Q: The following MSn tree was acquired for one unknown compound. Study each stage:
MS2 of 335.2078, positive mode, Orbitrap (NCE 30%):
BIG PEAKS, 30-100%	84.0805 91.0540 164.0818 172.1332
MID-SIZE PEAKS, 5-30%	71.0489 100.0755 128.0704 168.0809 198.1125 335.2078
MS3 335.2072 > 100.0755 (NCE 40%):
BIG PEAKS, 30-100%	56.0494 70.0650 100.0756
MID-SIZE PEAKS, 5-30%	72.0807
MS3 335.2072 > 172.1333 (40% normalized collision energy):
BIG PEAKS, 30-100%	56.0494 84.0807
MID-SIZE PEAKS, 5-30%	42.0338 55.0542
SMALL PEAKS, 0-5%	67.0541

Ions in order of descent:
C17H27N4O3+ -(C12H17N3O2)-> C5H10NO+
C17H27N4O3+ -(C8H9N3O)-> C9H18NO2+
Adduct	[M+H]+
Formula	C17H26N4O3
Smiles	O=C(Nc1cc2n(n1)CCCC2)N1CCC(OC2CCOC2)CC1
